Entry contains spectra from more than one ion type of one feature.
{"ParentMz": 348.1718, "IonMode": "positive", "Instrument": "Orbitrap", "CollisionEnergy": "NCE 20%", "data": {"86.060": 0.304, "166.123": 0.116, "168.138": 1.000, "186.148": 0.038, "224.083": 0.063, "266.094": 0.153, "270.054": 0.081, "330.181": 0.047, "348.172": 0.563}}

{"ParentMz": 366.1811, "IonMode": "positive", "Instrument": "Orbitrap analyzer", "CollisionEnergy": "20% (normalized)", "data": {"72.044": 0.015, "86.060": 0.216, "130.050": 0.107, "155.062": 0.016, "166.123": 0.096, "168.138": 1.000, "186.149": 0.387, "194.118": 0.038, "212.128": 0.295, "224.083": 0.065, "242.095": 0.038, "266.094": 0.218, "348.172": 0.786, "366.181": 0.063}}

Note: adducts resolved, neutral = 365.1751 from 348.1718 as [M+H-H2O]+; 365.1738 from 366.1811 as [M+H]+.
Empirical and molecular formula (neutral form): C18H24FN3O4. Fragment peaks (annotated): from the [M+H-H2O]+ precursor, 266.094 C12H13FN3O3+; 224.083 C10H11FN3O2+; 168.138 C10H18NO+; 166.123 C10H16NO+; 86.060 C4H8NO+. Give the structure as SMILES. NC(=O)c1cc(NC(=O)N2CCOCC2C2CCCCC2O)ccc1F.
